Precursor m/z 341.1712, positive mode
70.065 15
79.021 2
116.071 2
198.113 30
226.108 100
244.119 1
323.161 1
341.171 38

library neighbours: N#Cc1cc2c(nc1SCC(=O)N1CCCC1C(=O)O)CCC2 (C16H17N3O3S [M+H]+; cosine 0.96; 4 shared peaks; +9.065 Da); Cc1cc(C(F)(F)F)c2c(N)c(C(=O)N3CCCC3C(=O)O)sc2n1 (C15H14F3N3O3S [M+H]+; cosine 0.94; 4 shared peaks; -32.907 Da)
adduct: [M+H]+
formula: C16H24N2O6
fragments: 226.108 C11H16NO4+; 198.113 C10H16NO3+; 70.065 C4H8N+
diagnostic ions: 70.065 = pyrrolinium (proline/pyrrolidine immonium)
class: Amino acids, peptides, and analogues
smiles: O=C(O)C1CCCN1C(=O)CCCCC(=O)N1CCCC1C(=O)O
name: Miridesap
instrument: Orbitrap ID-X
collision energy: NCE 15%
